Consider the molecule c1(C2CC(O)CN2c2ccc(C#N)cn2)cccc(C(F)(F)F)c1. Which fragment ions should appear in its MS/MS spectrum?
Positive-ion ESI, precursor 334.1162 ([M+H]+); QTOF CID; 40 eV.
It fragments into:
276.093,10 <C17H11FN3+>
256.088,30
177.052,53 <C11H7F2+>
162.067,100 <C8H8N3O+>
157.064,32
156.057,16
144.056,56 <C8H6N3+>
132.056,22 <C7H6N3+>
128.063,8
120.056,8
103.030,32
Ion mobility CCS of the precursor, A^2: 176.1
